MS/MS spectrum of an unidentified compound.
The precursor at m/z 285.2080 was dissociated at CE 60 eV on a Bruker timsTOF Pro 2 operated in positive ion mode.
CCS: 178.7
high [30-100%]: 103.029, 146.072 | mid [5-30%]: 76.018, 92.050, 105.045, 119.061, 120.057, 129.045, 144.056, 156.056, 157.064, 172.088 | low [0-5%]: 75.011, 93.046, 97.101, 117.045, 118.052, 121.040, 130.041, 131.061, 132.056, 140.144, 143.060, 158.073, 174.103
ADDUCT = [M+H]+
NEUTRAL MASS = 284.2001
PRECURSOR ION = C17H25N4+
FRAGMENTS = 146.072 C8H8N3+, 119.061 C7H7N2+, 103.029 C6H3N2+
FORMULA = C17H24N4
RDBE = 8
GROUPS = tertiary amine; aniline nitrogen; nitrile; pyridine; piperazine
SMILES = N#Cc1ccnc(N2CCN(CC3CCCCC3)CC2)c1
